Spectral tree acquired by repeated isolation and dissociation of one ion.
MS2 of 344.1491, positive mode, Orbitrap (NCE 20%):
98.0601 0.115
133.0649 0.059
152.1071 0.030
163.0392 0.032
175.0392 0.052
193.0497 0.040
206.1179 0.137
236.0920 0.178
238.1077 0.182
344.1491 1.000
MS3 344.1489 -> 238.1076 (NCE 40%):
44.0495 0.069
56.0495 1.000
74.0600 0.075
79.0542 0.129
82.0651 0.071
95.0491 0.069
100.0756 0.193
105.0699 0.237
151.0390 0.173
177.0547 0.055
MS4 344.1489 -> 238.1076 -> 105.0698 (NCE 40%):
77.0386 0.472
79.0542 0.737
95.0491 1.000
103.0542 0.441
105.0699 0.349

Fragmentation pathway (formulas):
C19H22NO5+ -(C7H6O)-> C12H16NO4+ -(C4H7NO4)-> C8H9+
Precursor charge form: [M+H]+. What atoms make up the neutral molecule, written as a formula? C19H21NO5. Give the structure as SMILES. O=C(O)c1ccc(OCC(O)CN2CCOc3ccccc3C2)cc1.
